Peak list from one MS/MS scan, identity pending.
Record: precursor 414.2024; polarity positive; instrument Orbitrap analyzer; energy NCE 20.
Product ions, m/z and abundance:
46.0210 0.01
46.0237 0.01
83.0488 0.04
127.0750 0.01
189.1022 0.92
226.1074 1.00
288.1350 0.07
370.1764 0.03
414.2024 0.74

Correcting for [M+H]+, the parent compound comes out at 414.2024 - 1.0073 = 413.1951 Da.
With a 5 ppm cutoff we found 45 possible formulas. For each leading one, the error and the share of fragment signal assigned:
C22H27N3O5 +0.1 ppm, 99%
C15H27N9O3S -1.5 ppm, 99%
C16H28N7O4P +2.6 ppm, 99%
Tie-break: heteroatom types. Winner C22H27N3O5 (+0.1 ppm, RDBE 11); runner-up C15H27N9O3S needs more element kinds.
Annotated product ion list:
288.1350 C15H18N3O3+, loss of C7H10O2
226.1074 C11H16NO4+, loss of C11H12N2O
189.1022 C11H13N2O+, loss of C11H15NO4
83.0488 C5H7O+, loss of C17H21N3O4
The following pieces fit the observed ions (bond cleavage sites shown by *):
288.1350 *N(*)C(=O)C1CC(=O)N(c2ccc3c(c2)CCN3C(C)=O)C1
226.1074 *C(=O)CC(*)C(=O)N1CCC2(CC1)OCCO2
189.1022 *CN(*)c1ccc2c(c1)CCN2C(C)=O
Is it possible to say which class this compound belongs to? Organoheterocyclic compounds / Azaspirodecane derivatives
It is 1-(1-ACETYL-2,3-DIHYDRO-1H-INDOL-5-YL)-4-{1,4-DIOXA-8-AZASPIRO[4.5]DECANE-8-CARBONYL}PYRROLIDIN-2-ONE, C22H27N3O5; SMILES string CC(=O)N1CCc2cc(N3CC(C(=O)N4CCC5(CC4)OCCO5)CC3=O)ccc21.
